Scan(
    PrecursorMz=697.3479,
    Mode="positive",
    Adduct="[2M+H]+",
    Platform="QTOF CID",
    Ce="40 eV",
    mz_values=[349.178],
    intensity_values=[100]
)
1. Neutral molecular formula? C19H20N6O
2. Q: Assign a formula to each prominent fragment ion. 349.178 C19H21N6O+
